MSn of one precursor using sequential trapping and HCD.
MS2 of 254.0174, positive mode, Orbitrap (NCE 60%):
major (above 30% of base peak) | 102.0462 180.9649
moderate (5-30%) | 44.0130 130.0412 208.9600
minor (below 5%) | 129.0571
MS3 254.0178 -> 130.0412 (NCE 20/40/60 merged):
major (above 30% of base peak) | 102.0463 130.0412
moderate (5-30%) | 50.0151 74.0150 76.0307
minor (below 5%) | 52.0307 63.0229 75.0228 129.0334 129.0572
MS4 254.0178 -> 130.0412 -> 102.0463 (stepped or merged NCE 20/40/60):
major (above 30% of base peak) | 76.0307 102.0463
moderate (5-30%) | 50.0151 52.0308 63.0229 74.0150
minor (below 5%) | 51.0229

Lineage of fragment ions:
C11H13BrNO+ -(C2H7BrN)-> C9H6O+ -(CO)-> C8H6+
1. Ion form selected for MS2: [M+H]+
2. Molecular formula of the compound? C11H12BrNO
3. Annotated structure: CCNC(=O)C=Cc1cccc(Br)c1
4. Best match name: Cinromide
